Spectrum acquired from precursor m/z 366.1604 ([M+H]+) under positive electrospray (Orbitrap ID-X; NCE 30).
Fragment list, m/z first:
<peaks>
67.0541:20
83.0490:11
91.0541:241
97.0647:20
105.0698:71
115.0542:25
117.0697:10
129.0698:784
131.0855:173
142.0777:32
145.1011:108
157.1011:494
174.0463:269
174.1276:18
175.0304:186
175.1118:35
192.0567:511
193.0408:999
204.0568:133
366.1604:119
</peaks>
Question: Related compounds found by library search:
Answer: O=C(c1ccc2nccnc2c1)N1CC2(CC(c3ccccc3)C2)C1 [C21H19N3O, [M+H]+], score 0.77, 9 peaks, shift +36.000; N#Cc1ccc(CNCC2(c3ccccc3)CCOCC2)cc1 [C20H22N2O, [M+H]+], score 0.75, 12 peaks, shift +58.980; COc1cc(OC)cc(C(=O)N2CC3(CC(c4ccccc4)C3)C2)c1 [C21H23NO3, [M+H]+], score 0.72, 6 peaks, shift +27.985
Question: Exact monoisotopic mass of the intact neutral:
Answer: 365.1540
Question: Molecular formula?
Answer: C21H20FN3O2
Question: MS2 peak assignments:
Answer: 192.0567 C9H7FN3O+; 174.0463 C9H5FN3+; 157.1011 C12H13+; 129.0698 C10H9+; 91.0541 C7H7+
Question: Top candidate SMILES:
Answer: O=C(NCC1(c2ccccc2)CCOCC1)c1cc(F)cc2nccnc12
